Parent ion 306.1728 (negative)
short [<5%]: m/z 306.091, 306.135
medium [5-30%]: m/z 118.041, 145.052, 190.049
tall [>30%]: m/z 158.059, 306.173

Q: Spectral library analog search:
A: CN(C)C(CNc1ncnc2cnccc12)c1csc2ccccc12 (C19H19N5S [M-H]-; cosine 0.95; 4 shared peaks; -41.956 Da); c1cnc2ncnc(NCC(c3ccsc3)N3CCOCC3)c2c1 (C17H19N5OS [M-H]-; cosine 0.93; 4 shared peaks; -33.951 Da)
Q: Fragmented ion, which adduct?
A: [M-H]-
Q: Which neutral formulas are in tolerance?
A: C18H21N5 (+1.2 ppm), C14H26FNO5 (+1.9 ppm), C17H26ClN3 (-4.7 ppm); 7 CHNOPSFCl formulas within 5 ppm
Q: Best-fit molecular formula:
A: C18H21N5
Q: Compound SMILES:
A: Cc1ccc(C(CNc2ncnc3ncccc23)N(C)C)cc1
Q: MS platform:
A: Orbitrap ID-X, MSn scans merged into one pseudo-MS2
Q: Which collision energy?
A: merged NCE 20/30/40/60
